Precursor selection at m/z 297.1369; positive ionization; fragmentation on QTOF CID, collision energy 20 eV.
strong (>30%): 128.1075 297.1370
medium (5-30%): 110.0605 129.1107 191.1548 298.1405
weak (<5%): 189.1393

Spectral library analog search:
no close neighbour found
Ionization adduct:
[M+H]+
Neutral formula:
C15H21ClN2O2
What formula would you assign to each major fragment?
191.1548 C12H19N2+; 189.1393 C12H17N2+; 128.1075 C7H14NO+; 110.0605 C6H8NO+
Unsaturation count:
6
Annotation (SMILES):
O=C(CCN1CCC(CO)CC1)Nc1ccc(Cl)cc1
